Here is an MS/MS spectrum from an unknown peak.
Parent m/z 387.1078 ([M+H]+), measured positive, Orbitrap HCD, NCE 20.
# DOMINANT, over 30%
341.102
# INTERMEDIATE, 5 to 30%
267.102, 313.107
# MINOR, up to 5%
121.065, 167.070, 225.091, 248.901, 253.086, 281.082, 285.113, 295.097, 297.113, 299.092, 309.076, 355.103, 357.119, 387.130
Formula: C20H18O8
Name: Terphenolide
Smiles: COc1cc(-c2ccc(O)cc2)c(OC)c(O)c1C1=CC(=O)OC1CC(=O)O
